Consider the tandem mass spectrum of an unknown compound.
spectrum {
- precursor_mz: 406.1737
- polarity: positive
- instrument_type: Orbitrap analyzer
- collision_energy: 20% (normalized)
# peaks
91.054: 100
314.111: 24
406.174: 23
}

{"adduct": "[M+H]+", "formula": "C21H22F3N3O2", "rdbe": "11", "smiles": "c1cc(C(F)(F)F)cnc1N1CC2CCN(C(=O)COCc3ccccc3)C2C1", "name": "2-(benzyloxy)-1-{5-[5-(trifluoromethyl)pyridin-2-yl]-octahydropyrrolo[3,4-b]pyrrol-1-yl}ethan-1-one"}
